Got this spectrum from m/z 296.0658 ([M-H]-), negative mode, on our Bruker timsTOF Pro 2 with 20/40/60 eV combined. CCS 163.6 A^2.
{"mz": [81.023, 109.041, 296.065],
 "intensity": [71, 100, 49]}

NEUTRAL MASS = 297.0725
FORMULA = C13H10F3N3O2
FRAGMENTS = 109.041 C5H5N2O-
SMILES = O=C(Cn1ncccc1=O)Nc1ccc(C(F)(F)F)cc1
